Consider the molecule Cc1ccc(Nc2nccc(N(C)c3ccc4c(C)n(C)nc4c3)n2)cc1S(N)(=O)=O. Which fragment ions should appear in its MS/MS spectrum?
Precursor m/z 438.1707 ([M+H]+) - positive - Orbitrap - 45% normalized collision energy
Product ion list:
strong (>30%): 357.1819 [C21H21N6+]
medium (5-30%): 328.1555 [C20H18N5+] 342.1586 [C20H18N6+] 438.1710 [C21H24N7O2S+] 327.1357 341.1507 [C20H17N6+]
weak (<5%): 316.1557 184.0868 [C11H10N3+] 56.0492 301.1329 326.1399 [C20H16N5+] 302.1401
